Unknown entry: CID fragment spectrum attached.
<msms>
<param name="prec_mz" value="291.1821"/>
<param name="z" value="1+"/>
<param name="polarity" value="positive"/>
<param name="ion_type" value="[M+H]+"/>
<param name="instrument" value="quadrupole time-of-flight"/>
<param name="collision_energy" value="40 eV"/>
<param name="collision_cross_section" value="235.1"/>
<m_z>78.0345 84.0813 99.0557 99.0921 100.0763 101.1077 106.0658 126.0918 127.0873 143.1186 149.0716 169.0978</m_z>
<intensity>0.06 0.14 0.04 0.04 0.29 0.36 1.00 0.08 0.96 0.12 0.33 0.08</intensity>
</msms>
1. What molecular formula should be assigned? C15H22N4O2
2. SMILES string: CC(=O)N1CCCN(C(=O)NC(C)c2cccnc2)CC1
3. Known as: 4-acetyl-N-[1-(pyridin-3-yl)ethyl]-1,4-diazepane-1-carboxamide
